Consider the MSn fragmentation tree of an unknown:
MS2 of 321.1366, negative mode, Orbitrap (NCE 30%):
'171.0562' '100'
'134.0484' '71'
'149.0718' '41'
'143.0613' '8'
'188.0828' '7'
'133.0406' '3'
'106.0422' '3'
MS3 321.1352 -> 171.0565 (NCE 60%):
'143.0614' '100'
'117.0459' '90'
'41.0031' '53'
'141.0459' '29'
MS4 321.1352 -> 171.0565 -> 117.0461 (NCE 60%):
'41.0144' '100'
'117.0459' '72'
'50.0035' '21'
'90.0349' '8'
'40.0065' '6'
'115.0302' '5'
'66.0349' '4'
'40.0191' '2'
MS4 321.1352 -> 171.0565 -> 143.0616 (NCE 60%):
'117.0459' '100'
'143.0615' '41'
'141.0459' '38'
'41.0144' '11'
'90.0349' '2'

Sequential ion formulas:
C18H17N4O2- -(C8H10N2O)-> C10H7N2O- -(C3H2O)-> C7H5N2-
C18H17N4O2- -(C8H10N2O)-> C10H7N2O- -(CO)-> C9H7N2-
1. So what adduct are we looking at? [M-H]-
2. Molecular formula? C18H18N4O2
3. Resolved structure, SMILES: COc1ccc(C=NNC(=O)CCc2nc3ccccc3[nH]2)cc1
